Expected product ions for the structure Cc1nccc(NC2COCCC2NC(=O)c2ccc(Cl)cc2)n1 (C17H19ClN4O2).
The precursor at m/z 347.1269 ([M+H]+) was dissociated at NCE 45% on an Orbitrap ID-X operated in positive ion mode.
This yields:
> 55.054: 3.7 C4H7+
> 69.044: 2.9
> 83.049: 38.4 C5H7O+
> 86.096: 5.6 C5H12N+
> 93.045: 2.8 C5H5N2+
> 95.060: 4.7 C5H7N2+
> 100.075: 3.3 C5H10NO+
> 110.071: 60.4 C5H8N3+
> 122.071: 29.6 C6H8N3+
> 123.079: 3.1 C6H9N3+
> 136.087: 9.9 C7H10N3+
> 138.994: 100.0 C7H4ClO+
> 160.112: 4.0 C11H14N+
> 162.103: 17.5 C9H12N3+
> 164.082: 23.9 C8H10N3O+
> 174.103: 14.1 C10H12N3+
> 192.113: 72.3 C10H14N3O+
> 329.117: 5.1 C17H18ClN4O+
> 347.128: 4.4
